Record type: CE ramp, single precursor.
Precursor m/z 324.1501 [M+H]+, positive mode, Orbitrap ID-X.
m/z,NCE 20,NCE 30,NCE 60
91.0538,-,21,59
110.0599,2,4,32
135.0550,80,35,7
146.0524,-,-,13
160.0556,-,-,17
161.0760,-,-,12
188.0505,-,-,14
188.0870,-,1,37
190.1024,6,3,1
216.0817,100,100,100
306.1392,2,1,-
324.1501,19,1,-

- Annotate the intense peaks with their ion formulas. 216.0817 C13H11FNO+; 188.0870 C12H11FN+; 188.0505 C11H7FNO+; 160.0556 C10H7FN+; 135.0550 C7H7N2O+
- Give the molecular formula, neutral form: C19H18FN3O
- What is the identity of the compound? 1-ETHYL-4-(4-FLUOROPHENYL)-N-[(PYRIDIN-2-YL)METHYL]-1H-PYRROLE-2-CARBOXAMIDE
- Molecular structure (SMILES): c1(CNC(=O)c2cc(-c3ccc(F)cc3)cn2CC)ccccn1
